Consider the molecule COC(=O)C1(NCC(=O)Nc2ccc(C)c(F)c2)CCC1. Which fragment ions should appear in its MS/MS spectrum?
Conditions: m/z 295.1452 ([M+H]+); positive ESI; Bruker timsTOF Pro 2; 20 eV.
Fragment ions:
high [over 30%] | 114.092, 142.087, 235.125
mid [5 to 30%] | 82.065, 110.060, 295.146
Collision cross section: 169.4
